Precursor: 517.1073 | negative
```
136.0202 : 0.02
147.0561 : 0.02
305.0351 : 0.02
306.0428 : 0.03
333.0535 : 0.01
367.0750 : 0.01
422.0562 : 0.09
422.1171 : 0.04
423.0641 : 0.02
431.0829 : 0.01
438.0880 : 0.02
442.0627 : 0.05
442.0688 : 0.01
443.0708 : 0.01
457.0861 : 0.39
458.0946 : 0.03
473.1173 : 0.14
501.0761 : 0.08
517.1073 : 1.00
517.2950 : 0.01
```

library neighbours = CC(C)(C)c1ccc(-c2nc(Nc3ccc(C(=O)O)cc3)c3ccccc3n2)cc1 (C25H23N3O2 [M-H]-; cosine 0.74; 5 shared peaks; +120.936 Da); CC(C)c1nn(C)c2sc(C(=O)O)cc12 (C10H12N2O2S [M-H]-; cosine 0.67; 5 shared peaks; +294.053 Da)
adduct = [M-H]-
formula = C27H20ClFN4O4
fragments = 501.0761 C26H15ClFN4O4-, 473.1173 C26H19ClFN4O2-, 457.0861 C25H15ClFN4O2-
class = Organoheterocyclic compounds / Benzazepines
groups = carboxylic acid, methoxy, aniline nitrogen, benzene ring, pyrimidine, aryl fluoride, aryl chloride
smiles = COc1cc(Nc2ncc3c(n2)-c2ccc(Cl)cc2C(c2c(F)cccc2OC)=NC3)ccc1C(=O)O
name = Alisertib
instrument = Orbitrap ID-X, MSn scans merged into one pseudo-MS2
collision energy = stepped or merged NCE 20/40/45/60
